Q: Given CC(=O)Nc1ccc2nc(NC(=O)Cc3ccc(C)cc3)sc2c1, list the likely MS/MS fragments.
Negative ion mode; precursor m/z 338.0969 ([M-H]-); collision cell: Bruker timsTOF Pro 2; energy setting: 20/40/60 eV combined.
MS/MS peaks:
136.0103:10 148.0097:2[C7H4N2S-] 164.0054:25 179.0285:52[C8H7N2OS-] 206.0396:100[C9H8N3OS-] 338.0973:55[C18H16N3O2S-]
Collision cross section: 190.9
